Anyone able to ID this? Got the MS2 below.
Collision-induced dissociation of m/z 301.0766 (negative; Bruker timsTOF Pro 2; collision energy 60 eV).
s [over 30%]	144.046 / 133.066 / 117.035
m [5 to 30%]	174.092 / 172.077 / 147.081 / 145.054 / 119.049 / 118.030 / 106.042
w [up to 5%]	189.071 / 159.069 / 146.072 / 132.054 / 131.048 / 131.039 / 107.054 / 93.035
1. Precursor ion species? [M-H]-
2. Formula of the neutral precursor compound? C14H14N4O2S
3. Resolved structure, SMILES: CC(c1cc2ccccc2o1)N(C)C(=O)Nc1nncs1
